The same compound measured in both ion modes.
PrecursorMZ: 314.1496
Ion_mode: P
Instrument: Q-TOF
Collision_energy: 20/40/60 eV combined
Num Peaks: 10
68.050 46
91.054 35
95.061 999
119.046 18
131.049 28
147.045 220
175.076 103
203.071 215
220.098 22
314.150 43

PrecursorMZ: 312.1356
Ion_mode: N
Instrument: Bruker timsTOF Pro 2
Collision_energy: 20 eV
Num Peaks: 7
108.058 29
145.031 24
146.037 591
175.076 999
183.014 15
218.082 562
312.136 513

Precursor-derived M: 313.1423 from 314.1496 as [M+H]+; 313.1429 from 312.1356 as [M-H]-.
- Top-ranked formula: C17H19N3O3
- Exercise: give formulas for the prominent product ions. from the [M+H]+ precursor, 203.071 C12H11O3+; 175.076 C11H11O2+; 147.045 C9H7O2+; 95.061 C5H7N2+; 68.050 C4H6N+
- Proposed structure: [nH]1cc(C(C)NC(=O)C2=Cc3cc(OCC)ccc3OC2)cn1
- Library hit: 6-ethoxy-N-[1-(1H-pyrazol-4-yl)ethyl]-2H-chromene-3-carboxamide
